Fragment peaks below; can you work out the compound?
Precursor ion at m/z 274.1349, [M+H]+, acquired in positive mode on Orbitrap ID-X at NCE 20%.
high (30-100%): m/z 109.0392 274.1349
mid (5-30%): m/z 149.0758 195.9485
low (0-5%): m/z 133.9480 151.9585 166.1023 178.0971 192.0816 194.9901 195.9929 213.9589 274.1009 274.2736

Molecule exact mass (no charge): 273.1277
Peak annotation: 149.0758 C10H10F+; 109.0392 C5H5N2O+
Formula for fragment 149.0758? C10H10F+
From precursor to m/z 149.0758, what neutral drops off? C5H7N3O
Suggest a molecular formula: C15H16FN3O
What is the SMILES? Cn1cc(C(=O)N2CCCC2c2cccc(F)c2)cn1
